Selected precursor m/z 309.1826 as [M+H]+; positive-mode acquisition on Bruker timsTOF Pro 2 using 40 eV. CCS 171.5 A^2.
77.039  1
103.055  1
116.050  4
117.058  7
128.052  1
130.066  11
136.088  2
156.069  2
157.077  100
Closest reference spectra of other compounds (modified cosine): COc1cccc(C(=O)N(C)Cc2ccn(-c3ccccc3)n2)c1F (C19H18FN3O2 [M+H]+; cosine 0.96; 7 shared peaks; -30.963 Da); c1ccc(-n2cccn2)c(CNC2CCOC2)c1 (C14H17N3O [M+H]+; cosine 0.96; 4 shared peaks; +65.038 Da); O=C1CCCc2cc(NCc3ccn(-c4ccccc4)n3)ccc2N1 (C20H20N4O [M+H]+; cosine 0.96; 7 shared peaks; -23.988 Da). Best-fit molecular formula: C17H20N6. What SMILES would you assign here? Cc1nc2n(n1)CC(NCc1ccn(-c3ccccc3)n1)CC2. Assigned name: 2-methyl-N-[(1-phenyl-1H-pyrazol-3-yl)methyl]-5H,6H,7H,8H-[1,2,4]triazolo[1,5-a]pyridin-6-amine.
